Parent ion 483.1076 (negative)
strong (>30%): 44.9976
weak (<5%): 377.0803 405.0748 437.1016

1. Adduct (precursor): [M+HCOO]-
2. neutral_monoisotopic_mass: 438.1095
3. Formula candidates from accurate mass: C22H19ClN4O4 (-0.2 ppm), C19H21F2N4O2PS (+0.7 ppm), C15H18F4N6O3S (-0.7 ppm), C11H25F2N6O4PS2 (+2.2 ppm), C19H26Cl2F2N2OS (-3.9 ppm); 147 CHNOPSFCl formulas within 5 ppm
4. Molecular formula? C22H19ClN4O4
5. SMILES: COc1cc(CNc2cccc(-c3nc4ncccc4o3)c2)cc(Cl)c1OCC(N)=O
6. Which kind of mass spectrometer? Orbitrap ID-X
7. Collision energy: NCE 15
